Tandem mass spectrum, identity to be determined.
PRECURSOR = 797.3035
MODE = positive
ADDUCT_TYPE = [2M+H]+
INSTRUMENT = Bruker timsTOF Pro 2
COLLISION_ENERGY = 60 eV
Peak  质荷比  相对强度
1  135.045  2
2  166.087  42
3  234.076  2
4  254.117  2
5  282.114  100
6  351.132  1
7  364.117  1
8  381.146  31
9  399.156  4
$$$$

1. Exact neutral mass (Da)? 398.1478
2. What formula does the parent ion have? C42H45N4O12+
3. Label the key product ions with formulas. 399.156 C21H23N2O6+; 166.087 C9H12NO2+
4. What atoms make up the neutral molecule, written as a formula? C21H22N2O6
5. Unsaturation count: 12
6. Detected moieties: carboxylic acid; amide; lactam; methoxy; benzene ring
7. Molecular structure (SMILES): COc1ccc(N2CC(C(=O)NCc3cccc(C(=O)O)c3)CC2=O)cc1OC
